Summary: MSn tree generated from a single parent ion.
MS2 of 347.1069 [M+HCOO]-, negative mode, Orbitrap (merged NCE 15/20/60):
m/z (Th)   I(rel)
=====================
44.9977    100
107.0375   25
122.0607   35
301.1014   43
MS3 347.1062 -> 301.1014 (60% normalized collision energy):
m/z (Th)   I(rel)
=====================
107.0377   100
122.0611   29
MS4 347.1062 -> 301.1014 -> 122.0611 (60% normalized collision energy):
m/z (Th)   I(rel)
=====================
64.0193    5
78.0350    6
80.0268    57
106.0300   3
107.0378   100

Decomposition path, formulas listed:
C17H19N2O4S- -(CH2O2)-> C16H17N2O2S- -(C9H9NOS)-> C7H8NO-
Q: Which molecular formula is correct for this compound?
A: C16H18N2O2S
Q: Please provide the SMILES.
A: COc1cccc(NC(=O)NCC2(c3cccs3)CC2)c1
